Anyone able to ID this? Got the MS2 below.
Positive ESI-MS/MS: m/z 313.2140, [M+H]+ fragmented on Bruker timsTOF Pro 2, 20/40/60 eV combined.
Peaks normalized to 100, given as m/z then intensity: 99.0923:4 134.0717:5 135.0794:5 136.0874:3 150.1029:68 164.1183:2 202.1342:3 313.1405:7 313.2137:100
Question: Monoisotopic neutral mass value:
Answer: 312.2062
Question: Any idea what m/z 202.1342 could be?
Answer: C12H16N3+
Question: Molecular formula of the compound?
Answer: C17H24N6
Question: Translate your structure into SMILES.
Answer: Cc1nc2c(c(N3CCCC(c4nncn4C)C3)n1)CCCC2
